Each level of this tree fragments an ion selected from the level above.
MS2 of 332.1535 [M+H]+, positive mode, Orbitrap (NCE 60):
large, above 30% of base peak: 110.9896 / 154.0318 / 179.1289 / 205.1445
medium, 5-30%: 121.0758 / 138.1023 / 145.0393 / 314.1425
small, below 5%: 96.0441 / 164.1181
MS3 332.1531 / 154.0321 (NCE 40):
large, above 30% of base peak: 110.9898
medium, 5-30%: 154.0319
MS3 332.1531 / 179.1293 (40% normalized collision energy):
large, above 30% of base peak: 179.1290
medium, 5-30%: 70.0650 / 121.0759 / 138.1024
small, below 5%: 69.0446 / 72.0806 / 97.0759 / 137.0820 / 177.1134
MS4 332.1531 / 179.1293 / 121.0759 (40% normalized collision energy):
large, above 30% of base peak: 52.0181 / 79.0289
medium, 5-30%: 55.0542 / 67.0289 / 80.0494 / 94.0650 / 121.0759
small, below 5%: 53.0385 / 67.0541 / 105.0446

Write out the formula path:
C16H22N5OS+, minus C9H14N4 gives C7H8NOS+
C16H22N5OS+, minus C7H7NOS gives C9H15N4+, minus C2H6N2 gives C7H9N2+
- Determine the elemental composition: C16H21N5OS
- Canonical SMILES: c1ccc(C(=O)NCCNc2cc(N3CCCC3)nc(C)n2)s1
